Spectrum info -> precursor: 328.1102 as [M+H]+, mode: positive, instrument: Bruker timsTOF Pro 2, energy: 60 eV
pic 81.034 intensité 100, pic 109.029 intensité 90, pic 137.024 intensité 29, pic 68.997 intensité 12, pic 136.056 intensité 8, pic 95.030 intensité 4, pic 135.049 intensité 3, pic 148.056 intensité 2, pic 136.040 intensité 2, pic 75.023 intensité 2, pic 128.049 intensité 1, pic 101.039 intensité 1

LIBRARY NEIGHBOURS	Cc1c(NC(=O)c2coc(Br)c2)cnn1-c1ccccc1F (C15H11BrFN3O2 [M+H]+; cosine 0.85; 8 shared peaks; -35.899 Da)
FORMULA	C17H14FN3O3
PRECURSOR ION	C17H15FN3O3+
FRAGMENTS	137.024 C7H5O3+, 109.029 C6H5O2+, 81.034 C5H5O+
GROUPS	amide, phenol, benzene ring, pyrazole, aryl fluoride
SMILES	Cc1c(NC(=O)c2cc(O)cc(O)c2)cnn1-c1ccccc1F
